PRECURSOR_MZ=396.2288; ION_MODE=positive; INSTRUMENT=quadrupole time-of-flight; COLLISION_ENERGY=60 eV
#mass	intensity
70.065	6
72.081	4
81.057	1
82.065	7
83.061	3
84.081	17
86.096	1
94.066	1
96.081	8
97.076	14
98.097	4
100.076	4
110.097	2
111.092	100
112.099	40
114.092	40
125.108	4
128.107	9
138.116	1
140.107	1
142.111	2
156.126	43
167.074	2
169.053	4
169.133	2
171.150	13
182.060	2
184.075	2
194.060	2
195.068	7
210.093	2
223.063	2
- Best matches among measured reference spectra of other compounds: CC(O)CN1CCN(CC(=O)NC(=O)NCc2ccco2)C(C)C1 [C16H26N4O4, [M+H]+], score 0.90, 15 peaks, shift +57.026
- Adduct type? [M+H]+
- Formulas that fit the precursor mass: C14H31FN7O3P (+1.3 ppm), C23H29N3O3 (+1.6 ppm), C13H30FN9O2S (-3.0 ppm), C13H27F6N7 (-4.3 ppm), C12H29N9O6 (-6.5 ppm); 53 CHNOPSFCl formulas within 10 ppm
- Formula: C23H29N3O3
- Fragment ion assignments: 156.126 C8H16N2O+; 112.099 C6H12N2+; 111.092 C6H11N2+
- Inferred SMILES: COc1ccc2ccccc2c1-c1cc(CN2CCN(CC(C)O)CC2C)on1
